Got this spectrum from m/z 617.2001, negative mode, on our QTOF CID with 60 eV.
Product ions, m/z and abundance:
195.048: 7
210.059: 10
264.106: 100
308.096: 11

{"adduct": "[2M-H]-", "neutral_mass": "309.1035", "formula": "C15H19NO4S", "fragments": "308.096 C15H18NO4S-; 264.106 C14H18NO2S-; 210.059 C10H12NO2S-; 195.048 C10H11O2S-", "rdbe": "7", "groups": "carboxylic acid; sulfonamide; benzene ring; pyrrolidine", "smiles": "O=C(O)C1CCN(S(=O)(=O)c2ccc3c(c2)CCCC3)C1"}
